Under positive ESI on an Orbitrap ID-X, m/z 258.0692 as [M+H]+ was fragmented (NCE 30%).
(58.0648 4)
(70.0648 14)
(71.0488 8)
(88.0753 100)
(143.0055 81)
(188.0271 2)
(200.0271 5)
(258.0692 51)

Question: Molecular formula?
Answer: C12H13ClFNO2
Question: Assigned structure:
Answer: O=C(Cc1c(F)cccc1Cl)N1CC(CO)C1
